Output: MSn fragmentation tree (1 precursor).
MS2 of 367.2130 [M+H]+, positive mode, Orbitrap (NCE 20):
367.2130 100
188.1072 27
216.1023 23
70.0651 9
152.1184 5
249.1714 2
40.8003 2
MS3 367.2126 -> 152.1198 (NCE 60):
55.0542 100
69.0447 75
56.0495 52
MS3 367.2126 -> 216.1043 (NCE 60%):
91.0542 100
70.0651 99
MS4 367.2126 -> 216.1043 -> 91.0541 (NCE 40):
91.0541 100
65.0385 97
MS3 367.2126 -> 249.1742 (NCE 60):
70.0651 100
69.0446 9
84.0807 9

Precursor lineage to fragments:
C21H27N4O2+ -(C11H11N4O)-> C10H16O+
formula: C21H26N4O2
smiles: O=C(C1CCCN1C(=O)Cc1ccccc1)N1CCC(n2ccnc2)CC1
